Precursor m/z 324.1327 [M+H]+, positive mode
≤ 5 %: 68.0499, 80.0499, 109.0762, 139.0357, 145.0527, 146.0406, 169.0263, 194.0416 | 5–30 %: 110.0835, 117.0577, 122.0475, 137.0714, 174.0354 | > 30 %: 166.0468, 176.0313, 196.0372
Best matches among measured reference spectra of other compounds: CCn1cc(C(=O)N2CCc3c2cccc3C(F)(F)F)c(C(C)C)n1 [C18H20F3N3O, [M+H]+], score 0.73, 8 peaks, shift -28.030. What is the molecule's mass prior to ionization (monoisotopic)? 323.1245. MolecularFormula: C16H16F3N3O. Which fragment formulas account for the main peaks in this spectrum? 196.0372 C10H5F3N+, 174.0354 C10H5FNO+, 166.0468 C9H6F2N+, 137.0714 C7H9N2O+, 122.0475 C6H6N2O+, 117.0577 C8H7N+, 110.0835 C6H10N2+, 109.0762 C6H9N2+. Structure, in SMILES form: Cc1nn(C)c(C)c1C(=O)N1CCc2c1cccc2C(F)(F)F. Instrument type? Bruker timsTOF Pro 2. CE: 60 eV. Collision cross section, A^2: 175.1.
